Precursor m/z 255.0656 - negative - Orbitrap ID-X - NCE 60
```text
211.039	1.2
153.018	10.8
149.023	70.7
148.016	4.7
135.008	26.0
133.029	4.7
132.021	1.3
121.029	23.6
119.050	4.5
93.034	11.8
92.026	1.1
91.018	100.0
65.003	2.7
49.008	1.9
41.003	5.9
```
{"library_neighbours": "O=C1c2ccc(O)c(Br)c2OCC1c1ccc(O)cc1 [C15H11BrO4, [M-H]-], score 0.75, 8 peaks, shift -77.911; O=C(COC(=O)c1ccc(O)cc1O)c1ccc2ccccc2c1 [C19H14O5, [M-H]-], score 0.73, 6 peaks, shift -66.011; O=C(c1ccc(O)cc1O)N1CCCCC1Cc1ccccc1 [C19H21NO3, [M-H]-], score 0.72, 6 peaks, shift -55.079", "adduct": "[M-H]-", "neutral_mass": "256.0736", "formula": "C15H12O4", "fragments": "149.023 C8H5O3-; 135.008 C7H3O3-; 121.029 C7H5O2-; 93.034 C6H5O-; 91.018 C6H3O-", "class": "Isoflavonoids / Isoflavans", "np_class": "Shikimates and Phenylpropanoids > Isoflavonoids", "groups": "ketone, phenol, benzene ring", "name": "s-dihydrodaidzein", "smiles": "O=C1c2ccc(O)cc2OCC1c1ccc(O)cc1", "reported_from": "Pericopsis mooniana, Glycyrrhiza uralensis"}
